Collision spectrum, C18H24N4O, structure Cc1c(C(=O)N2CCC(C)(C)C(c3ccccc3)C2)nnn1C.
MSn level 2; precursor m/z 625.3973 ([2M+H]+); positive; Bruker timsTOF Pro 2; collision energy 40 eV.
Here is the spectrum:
strong (>30%): 313.204 [C18H25N4O+]
medium (5-30%): 98.060 141.077 [C5H9N4O+] 143.085 [C11H11+] 257.199
weak (<5%): 174.130 [C12H16N+]
CCS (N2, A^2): 241.6
